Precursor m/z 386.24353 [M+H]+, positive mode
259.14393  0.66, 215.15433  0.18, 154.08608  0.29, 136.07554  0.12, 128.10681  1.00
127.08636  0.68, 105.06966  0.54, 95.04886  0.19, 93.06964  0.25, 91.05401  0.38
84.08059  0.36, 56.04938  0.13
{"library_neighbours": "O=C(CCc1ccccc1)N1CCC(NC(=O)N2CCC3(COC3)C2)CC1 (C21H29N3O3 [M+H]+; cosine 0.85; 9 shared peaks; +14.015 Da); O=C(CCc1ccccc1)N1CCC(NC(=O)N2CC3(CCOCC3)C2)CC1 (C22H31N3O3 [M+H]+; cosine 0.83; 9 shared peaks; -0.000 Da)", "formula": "C22H31N3O3", "precursor_ion": "C22H32N3O3+", "fragments": "259.14393 C15H19N2O2+; 128.10681 C7H14NO+; 127.08636 C6H11N2O+", "groups": "amide, urea, benzene ring, piperidine", "name": "N-[1-(3-phenylpropanoyl)piperidin-4-yl]-1-oxa-7-azaspiro[3.5]nonane-7-carboxamide", "smiles": "O=C(CCc1ccccc1)N1CCC(NC(=O)N2CCC3(CCO3)CC2)CC1", "instrument": "Orbitrap ID-X, MSn scans merged into one pseudo-MS2", "collision_energy": "NCE 20/30/40/60 merged"}
